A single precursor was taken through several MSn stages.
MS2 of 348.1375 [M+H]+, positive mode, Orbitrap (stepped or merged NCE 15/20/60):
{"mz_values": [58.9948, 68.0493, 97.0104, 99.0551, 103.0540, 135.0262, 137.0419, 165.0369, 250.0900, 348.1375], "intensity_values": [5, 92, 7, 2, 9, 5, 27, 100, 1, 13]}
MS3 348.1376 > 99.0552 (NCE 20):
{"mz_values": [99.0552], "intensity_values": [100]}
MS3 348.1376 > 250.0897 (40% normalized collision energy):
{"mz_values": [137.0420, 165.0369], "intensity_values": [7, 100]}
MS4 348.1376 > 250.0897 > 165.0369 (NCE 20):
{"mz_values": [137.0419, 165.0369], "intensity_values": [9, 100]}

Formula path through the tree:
C17H22N3O3S+ -(C13H15NO2S)-> C4H7N2O+
C17H22N3O3S+ -(C4H6N2O)-> C13H16NO2S+ -(C4H7NO)-> C9H9OS+
1. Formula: C17H21N3O3S
2. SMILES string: c12c(C(=O)N3CC(O)CC3c3nnc(CC)o3)csc1CCCC2
